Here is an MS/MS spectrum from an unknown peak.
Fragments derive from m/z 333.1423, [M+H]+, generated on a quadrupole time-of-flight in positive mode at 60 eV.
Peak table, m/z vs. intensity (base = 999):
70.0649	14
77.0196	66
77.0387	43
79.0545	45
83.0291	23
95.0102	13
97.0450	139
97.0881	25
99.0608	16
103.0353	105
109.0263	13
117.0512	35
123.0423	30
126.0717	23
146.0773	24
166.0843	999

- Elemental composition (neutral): C15H19F3N2O3
- Deduced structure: COc1ccc(O)c(NC(=O)CN2CCC(C(F)(F)F)CC2)c1
